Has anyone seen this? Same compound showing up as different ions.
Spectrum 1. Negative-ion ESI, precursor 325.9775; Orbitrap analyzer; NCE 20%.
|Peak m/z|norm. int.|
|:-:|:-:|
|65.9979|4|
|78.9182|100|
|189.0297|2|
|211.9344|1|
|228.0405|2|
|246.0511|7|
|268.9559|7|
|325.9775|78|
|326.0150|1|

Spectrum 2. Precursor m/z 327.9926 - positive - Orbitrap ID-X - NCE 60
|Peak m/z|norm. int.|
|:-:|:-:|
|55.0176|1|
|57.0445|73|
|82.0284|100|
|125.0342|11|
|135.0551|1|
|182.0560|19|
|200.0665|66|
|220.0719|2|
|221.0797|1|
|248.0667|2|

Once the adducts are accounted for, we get 326.9848 from 325.9775 as [M-H]-; 326.9853 from 327.9926 as [M+H]+.
Formula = C11H10BrN3O4
Fragments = from the [M-H]- precursor, 246.0511 C11H8N3O4-; 78.9182 Br-
Smiles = Cn1c(NC(=O)c2ccc(Br)o2)cc(=O)n(C)c1=O
Name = 5-bromo-N-(1,3-dimethyl-2,6-dioxo-1,2,3,6-tetrahydro-4-pyrimidinyl)-2-furamide
